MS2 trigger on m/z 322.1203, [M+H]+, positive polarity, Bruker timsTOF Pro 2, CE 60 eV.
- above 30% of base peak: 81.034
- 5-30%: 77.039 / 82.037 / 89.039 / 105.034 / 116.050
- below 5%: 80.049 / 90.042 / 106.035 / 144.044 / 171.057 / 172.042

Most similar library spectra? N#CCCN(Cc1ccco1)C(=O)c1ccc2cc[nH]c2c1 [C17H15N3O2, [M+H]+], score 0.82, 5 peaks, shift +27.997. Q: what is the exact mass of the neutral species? 321.1113. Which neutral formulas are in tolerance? C12H17F2N3O5 (-1.9 ppm), C12H20ClF4NO2 (+3.6 ppm), C18H15N3O3 (+5.2 ppm), C23H15NO (-7.3 ppm); 51 CHNOPSFCl formulas within 10 ppm. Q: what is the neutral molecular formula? C18H15N3O3. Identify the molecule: N-(2-cyanoethyl)-N-[(furan-2-yl)methyl]-5-phenyl-1,2-oxazole-3-carboxamide. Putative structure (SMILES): N#CCCN(Cc1ccco1)C(=O)c1cc(-c2ccccc2)on1.
